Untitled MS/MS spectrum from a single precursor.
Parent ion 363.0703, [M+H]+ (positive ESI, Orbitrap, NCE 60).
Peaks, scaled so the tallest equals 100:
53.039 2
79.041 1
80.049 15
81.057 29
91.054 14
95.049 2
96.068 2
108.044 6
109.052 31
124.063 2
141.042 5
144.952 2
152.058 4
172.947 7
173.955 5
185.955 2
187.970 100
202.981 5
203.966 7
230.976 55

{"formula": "C17H19BrN2O2", "smiles": "CCC(C)(NC(=O)c1cc(=O)n(C)cc1Br)c1ccccc1"}
